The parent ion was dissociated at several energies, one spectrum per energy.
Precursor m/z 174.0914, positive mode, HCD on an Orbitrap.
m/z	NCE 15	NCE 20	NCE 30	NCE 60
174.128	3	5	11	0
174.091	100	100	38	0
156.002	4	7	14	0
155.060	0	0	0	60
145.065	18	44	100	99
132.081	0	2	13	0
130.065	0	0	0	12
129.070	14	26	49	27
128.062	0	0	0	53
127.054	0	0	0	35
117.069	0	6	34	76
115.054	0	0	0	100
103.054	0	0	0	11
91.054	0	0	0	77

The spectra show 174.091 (C11H12NO+) as the strongest signal at low energy, with 115.054 (C9H7+) taking its place at high energy.
What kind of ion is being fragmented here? [M+H-H2O]+
Best-fit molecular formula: C11H13NO2
Output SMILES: O=C(O)C1CNCC1c1ccccc1
Compound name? (3S,4R)-4-phenylpyrrolidine-3-carboxylic acid
